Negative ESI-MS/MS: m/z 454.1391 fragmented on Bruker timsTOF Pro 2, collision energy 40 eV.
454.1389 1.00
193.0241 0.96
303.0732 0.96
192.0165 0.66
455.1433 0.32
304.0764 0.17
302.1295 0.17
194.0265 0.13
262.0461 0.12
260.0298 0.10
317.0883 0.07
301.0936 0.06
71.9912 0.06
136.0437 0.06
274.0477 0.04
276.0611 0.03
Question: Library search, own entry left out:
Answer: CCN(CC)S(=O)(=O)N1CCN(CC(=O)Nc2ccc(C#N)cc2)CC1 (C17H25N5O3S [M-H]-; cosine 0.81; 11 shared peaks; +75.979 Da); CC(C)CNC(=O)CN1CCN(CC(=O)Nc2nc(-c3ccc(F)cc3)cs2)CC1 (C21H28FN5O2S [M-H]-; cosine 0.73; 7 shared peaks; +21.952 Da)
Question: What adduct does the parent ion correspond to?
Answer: [M-H]-
Question: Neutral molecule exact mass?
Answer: 455.1461
Question: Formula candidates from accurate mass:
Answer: C19H26FN5O3S2 (+0.6 ppm), C14H18F5N9O3 (+2.4 ppm), C13H28F2N3O10P (-3.6 ppm), C17H28F6NO2PS (-4.1 ppm), C18H23ClFN7O4 (-4.5 ppm); 261 CHNOPSFCl formulas within 10 ppm
Question: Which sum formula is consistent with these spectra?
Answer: C19H26FN5O3S2
Question: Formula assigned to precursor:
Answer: C19H25FN5O3S2-
Question: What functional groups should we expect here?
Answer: amide; tertiary amine; sulfonamide; benzene ring; piperazine; thiazole; aryl fluoride
Question: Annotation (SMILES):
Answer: CCN(CC)S(=O)(=O)N1CCN(CC(=O)Nc2nc(-c3ccc(F)cc3)cs2)CC1
